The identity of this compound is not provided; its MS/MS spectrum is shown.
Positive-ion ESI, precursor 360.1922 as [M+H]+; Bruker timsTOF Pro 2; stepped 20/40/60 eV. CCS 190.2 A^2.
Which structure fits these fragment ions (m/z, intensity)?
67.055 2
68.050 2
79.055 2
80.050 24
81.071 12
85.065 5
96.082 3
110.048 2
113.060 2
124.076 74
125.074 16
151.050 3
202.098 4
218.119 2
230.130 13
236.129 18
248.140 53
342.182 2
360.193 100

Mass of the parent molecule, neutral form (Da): 359.1845. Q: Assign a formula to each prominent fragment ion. 248.140 C13H18N3O2+, 236.129 C13H18NO3+, 230.130 C13H16N3O+, 202.098 C11H12N3O+, 124.076 C7H10NO+, 85.065 C5H9O+, 81.071 C6H9+, 80.050 C5H6N+. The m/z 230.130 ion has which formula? C13H16N3O+. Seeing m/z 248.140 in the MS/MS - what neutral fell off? C6H8O2. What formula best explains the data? C19H25N3O4. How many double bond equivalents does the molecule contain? 9. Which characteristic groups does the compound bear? amide; methoxy; pyridine; pyrrolidine. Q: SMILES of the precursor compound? COc1ccc(NC(=O)C2CC3CCC2N3C(=O)C2CCOCC2)cn1. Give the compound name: N-(6-methoxypyridin-3-yl)-7-(oxane-4-carbonyl)-7-azabicyclo[2.2.1]heptane-2-carboxamide.
